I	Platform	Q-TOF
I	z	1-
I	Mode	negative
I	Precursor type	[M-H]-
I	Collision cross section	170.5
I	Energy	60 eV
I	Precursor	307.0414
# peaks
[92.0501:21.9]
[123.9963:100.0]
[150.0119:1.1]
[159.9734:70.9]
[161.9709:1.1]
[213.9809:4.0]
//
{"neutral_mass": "308.0483", "fragments": "159.9734 C6H4Cl2N-, 123.9963 C6H3ClN-, 92.0501 C6H6N-", "formula": "C15H14Cl2N2O", "smiles": "CC(Nc1ccccc1)C(=O)Nc1ccc(Cl)cc1Cl"}
